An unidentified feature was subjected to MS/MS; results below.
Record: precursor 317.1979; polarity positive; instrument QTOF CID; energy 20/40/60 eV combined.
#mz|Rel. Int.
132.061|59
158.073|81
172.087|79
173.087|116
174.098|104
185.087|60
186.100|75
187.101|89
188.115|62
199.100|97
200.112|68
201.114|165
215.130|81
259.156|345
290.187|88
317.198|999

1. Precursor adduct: [M+H]+
2. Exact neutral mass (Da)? 316.1899
3. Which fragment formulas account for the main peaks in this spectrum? 259.156 C14H19N4O+, 201.114 C11H13N4+, 199.100 C11H11N4+
4. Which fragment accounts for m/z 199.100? C11H11N4+
5. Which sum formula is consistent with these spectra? C17H24N4O2
6. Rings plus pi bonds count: 8
7. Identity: 4-methyl-2,6-bis(2-methylmorpholin-4-yl)pyridine-3-carbonitrile
8. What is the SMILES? N#Cc1c(C)cc(N2CCOC(C)C2)nc1N1CCOC(C)C1
